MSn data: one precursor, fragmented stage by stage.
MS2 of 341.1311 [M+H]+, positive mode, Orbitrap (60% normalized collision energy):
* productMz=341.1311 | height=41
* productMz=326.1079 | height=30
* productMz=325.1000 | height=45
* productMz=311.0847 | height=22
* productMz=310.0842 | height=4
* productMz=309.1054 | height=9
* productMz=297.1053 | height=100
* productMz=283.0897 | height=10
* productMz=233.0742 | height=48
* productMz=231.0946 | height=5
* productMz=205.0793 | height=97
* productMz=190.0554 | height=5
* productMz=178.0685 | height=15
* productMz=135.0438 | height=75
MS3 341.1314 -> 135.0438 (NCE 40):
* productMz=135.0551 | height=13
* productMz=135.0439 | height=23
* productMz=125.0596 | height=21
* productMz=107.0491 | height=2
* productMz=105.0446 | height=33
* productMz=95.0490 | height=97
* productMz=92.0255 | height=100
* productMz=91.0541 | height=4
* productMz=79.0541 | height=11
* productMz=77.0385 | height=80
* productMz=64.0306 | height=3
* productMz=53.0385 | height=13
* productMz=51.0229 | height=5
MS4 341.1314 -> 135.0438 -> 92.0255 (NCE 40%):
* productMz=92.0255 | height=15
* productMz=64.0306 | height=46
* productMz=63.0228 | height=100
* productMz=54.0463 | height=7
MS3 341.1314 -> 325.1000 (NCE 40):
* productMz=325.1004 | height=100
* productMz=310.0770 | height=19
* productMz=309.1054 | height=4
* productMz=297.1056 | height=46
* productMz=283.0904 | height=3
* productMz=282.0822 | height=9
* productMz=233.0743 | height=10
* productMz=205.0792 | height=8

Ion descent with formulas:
C19H21N2O2S+ -(C11H14N2S)-> C8H7O2+ -(C2H3O)-> C6H4O+
C19H21N2O2S+ -(CH4)-> C18H17N2O2S+
What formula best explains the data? C19H20N2O2S
Please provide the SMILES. CCc1c(C)nc2sc(C(=O)c3ccc(OC)cc3)c(N)c2c1C
